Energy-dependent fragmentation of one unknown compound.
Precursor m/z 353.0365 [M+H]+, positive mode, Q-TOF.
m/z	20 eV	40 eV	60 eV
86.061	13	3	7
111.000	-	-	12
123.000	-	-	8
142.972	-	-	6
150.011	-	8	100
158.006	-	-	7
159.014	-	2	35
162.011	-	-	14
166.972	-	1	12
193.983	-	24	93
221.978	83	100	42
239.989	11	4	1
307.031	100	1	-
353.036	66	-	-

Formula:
C15H13ClN2O4S
In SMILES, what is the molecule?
O=C(O)C1COCCN1C(=O)c1csc(-c2ccc(Cl)cc2)n1
Name:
4-[2-(4-chlorophenyl)-1,3-thiazole-4-carbonyl]morpholine-3-carboxylic acid
